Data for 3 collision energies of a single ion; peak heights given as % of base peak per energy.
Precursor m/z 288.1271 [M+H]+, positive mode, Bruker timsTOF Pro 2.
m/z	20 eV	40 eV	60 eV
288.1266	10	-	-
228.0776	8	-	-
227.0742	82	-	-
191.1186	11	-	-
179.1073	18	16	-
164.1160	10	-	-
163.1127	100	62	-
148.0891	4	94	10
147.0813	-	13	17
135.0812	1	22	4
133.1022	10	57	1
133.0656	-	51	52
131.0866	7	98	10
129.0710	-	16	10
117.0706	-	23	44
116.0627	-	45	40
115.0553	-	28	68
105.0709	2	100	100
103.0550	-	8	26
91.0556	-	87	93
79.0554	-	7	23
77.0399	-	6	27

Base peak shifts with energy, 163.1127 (C11H15O+) first, then 105.0709 (C8H9+) at the top of the ramp.
Question: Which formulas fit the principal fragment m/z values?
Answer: 227.0742 C11H15O3S+; 163.1127 C11H15O+; 148.0891 C10H12O+; 147.0813 C10H11O+; 133.1022 C10H13+; 131.0866 C10H11+; 129.0710 C10H9+; 117.0706 C9H9+
Question: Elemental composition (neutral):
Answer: C13H21NO4S
Question: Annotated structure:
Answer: COc1cc(C)c(S(=O)(=O)NCCO)cc1C(C)C
